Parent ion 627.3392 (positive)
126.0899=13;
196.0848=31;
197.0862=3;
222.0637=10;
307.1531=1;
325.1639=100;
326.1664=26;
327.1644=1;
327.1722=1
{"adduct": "[2M+Na]+", "neutral_mass": "302.1743", "formula": "C16H22N4O2", "groups": "alcohol, urea, benzene ring, pyrazole", "smiles": "Cc1cn(-c2ccccc2)nc1NC(=O)NCC(O)C(C)C", "instrument": "Bruker timsTOF Pro 2", "collision_energy": "60 eV", "ccs": "258.1"}
